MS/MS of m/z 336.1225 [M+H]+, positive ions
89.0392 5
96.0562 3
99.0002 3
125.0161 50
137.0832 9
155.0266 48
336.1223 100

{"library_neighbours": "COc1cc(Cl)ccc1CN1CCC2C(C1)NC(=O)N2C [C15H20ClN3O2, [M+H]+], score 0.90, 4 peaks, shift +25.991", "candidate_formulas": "C15H18ClN5O2 (+1.0 ppm), C14H26NO2PS2 (+2.9 ppm), C10H20F3N3O4S (+7.6 ppm); 68 CHNOPSFCl formulas within 10 ppm", "formula": "C15H18ClN5O2", "fragments": "155.0266 C8H8ClO+; 125.0161 C7H6Cl+; 99.0002 C5H4Cl+; 89.0392 C7H5+", "smiles": "COc1cc(Cl)ccc1CNC(=O)C1Cn2c(C)nnc2CN1", "instrument": "Bruker timsTOF Pro 2", "collision_energy": "20/40/60 eV combined", "ccs": "170.8"}
